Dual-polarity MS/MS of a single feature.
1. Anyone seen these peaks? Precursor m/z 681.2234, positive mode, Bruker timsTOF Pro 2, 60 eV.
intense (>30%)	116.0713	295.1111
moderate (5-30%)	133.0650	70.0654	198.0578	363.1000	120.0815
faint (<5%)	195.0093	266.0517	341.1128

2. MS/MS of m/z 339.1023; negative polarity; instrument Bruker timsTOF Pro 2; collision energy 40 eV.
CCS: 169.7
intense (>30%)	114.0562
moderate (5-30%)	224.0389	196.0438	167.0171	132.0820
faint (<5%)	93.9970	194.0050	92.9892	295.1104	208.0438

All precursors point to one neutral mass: 340.1081 from 681.2234 as [2M+H]+; 340.1096 from 339.1023 as [M-H]-.
1. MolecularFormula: C15H20N2O5S
2. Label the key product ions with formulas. from the [M-H]- precursor, 224.0389 C10H10NO3S-; 196.0438 C9H10NO2S-; 167.0171 C8H7O2S-; 132.0820 C9H10N-; 114.0562 C5H8NO2-
3. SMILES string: CNS(=O)(=O)c1ccc(CCC(=O)N2CCCC2C(=O)O)cc1
4. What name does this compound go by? 1-{3-[4-(methylsulfamoyl)phenyl]propanoyl}pyrrolidine-2-carboxylic acid
